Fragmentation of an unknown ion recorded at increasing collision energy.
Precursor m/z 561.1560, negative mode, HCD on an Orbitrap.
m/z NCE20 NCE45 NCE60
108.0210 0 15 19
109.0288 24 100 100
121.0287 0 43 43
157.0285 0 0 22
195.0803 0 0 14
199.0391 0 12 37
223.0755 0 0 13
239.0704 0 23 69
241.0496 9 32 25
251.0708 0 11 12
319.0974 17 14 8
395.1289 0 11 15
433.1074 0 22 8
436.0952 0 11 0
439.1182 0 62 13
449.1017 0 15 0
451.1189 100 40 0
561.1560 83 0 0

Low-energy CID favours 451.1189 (C28H19O6-), whereas high-energy CID favours 109.0288 (C6H5O2-).
Ion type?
[M-H]-
Write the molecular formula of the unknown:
C34H26O8
Which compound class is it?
Phenylpropanoids and polyketides / 2-arylbenzofuran flavonoids
Putative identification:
Albanol A
What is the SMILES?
CC1=CC2c3c(O)cc(-c4cc5ccc(O)cc5o4)cc3OC3(c4ccc(O)cc4O)Oc4cc(O)ccc4C(C1)C23
